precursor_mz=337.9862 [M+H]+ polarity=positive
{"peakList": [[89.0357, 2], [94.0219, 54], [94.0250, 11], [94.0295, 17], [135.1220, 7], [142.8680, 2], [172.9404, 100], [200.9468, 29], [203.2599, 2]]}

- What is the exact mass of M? 336.9784
- Which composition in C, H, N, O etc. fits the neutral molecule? C11H13BrFNO3S
- Hydrogen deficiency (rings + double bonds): 5
- In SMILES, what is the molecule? CC1CN(S(=O)(=O)c2ccc(F)c(Br)c2)CCO1
- Instrument: Bruker timsTOF Pro 2
- Collision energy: 60 eV
- Collision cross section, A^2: 160.5
